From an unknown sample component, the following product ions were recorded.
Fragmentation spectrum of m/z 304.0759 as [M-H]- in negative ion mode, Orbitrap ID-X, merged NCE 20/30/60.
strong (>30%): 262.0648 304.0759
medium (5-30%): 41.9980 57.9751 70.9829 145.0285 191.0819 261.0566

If [M-H]- is correct, the neutral compound is 304.0759 + 1.0073 = 305.0832 Da.
29 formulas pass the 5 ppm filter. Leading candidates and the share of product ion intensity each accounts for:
C14H15N3O3S -0.8 ppm, 100%
C9H16ClN7OS +2.0 ppm, 100%
C8H16N7O2PS +2.6 ppm, 100%
Tie-break: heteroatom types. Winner C14H15N3O3S (-0.8 ppm, RDBE 9); runner-up C9H16ClN7OS needs more element kinds.
Main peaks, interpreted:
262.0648 C12H12N3O2S-, loss of C2H2O
70.9829 C2HNS-, loss of C12H13N2O3
57.9751 CNS-, loss of C13H14N2O3
41.9980 CNO-, loss of C13H14N2O2S; cyanate
Structure: O=C(CSc1ccc(-c2ccco2)nn1)N1CCOCC1 (C14H15N3O3S).
